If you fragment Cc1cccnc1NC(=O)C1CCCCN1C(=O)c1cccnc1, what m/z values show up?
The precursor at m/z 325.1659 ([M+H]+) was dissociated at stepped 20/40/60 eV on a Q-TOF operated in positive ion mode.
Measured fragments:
78.0346:34 106.0295:100 109.0766:5 189.1029:77 217.0979:68 307.1556:2 325.1667:5
Collision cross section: 177.3
